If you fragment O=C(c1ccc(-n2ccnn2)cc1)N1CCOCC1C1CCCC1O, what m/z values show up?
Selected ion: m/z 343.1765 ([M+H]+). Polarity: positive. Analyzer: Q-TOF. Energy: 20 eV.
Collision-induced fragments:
BIG PEAKS, >30%: 144.045 [C9H6NO+], 172.051 [C9H6N3O+], 297.160
MID-SIZE PEAKS, 5-30%: 187.087, 257.104 [C13H13N4O2+], 325.166 [C18H21N4O2+], 343.178 [C18H23N4O3+]
SMALL PEAKS, <5%: 154.123 [C9H16NO+]
CCS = 184.1
